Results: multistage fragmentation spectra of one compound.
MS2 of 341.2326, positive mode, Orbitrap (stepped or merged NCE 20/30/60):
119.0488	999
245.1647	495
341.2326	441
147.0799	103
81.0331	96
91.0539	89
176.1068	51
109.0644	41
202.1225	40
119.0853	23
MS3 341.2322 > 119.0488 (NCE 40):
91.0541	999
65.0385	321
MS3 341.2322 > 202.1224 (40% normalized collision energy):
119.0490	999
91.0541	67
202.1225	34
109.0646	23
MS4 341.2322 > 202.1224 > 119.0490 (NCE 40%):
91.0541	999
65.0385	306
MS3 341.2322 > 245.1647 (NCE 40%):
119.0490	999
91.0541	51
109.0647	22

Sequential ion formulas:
C20H29N4O+ -(C12H22N4)-> C8H7O+
C20H29N4O+ -(C7H13N3)-> C13H16NO+ -(C5H9N)-> C8H7O+
C20H29N4O+ -(C5H8N2)-> C15H21N2O+
Which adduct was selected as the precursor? [M+H]+
Anyone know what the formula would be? C20H28N4O
Compound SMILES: Cc1cc(C)n(CCN2CCCN(C(=O)c3ccccc3C)CC2)n1
